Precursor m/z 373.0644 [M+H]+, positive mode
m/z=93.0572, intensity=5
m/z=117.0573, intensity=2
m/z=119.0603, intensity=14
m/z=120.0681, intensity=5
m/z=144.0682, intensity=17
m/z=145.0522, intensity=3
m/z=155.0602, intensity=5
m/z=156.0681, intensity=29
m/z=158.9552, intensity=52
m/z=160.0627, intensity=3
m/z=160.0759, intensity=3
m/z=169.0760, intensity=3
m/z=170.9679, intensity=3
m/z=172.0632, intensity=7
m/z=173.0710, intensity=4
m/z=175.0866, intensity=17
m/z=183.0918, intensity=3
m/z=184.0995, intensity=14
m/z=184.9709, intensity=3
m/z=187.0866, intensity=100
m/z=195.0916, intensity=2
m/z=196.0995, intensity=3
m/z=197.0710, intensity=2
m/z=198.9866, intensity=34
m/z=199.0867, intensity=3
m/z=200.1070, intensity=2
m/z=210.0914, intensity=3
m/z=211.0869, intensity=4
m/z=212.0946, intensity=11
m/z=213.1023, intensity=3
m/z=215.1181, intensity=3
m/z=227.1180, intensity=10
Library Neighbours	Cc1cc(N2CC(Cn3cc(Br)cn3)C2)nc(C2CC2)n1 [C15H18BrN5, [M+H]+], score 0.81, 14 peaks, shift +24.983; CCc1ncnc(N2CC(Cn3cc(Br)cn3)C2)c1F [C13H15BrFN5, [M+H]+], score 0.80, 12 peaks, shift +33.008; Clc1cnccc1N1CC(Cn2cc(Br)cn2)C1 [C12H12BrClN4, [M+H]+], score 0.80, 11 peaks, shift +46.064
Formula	C17H17BrN4O
Smiles	COc1ccc2nccc(N3CC(Cn4cc(Br)cn4)C3)c2c1
Instrument	Orbitrap ID-X
Collision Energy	NCE 60%
